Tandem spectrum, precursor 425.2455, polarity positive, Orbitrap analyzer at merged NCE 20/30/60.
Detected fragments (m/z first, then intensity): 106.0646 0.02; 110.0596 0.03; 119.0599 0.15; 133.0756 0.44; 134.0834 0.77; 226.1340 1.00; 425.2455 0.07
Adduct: [M+H]+
Formula: C26H28N6
Smiles: c1ccc(CN(CCN(Cc2ccccn2)Cc2ccccn2)Cc2ccccn2)nc1
Name: TPEN
